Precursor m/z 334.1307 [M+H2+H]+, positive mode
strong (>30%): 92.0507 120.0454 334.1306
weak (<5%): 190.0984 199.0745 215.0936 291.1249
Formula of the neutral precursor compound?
C17H18ClN3O2
Assigned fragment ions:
120.0454 C7H6NO+, 92.0507 C6H6N+
Canonical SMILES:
Cc1c(C(=O)N2CC(O)C3(CC3)C2)cnn1-c1ccc(Cl)cc1
Which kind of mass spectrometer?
Bruker timsTOF Pro 2
Energy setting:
20/40/60 eV combined
CCS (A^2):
188.3
